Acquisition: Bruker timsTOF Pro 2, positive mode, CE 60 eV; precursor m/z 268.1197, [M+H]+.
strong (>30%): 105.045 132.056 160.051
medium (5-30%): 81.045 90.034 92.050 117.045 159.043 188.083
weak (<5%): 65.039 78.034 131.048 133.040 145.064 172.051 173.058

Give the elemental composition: C14H13N5O. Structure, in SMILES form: CCn1c(NC(=O)c2ccncn2)nc2ccccc21.
